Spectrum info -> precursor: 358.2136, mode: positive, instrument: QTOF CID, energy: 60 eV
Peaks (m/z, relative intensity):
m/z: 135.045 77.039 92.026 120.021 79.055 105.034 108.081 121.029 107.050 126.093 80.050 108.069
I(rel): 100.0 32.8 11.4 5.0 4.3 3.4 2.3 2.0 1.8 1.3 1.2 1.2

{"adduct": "[M+H]+", "formula": "C20H27N3O3", "smiles": "COc1ccccc1-c1nc(C2CCN(CCOC3CCC3)CC2)no1"}
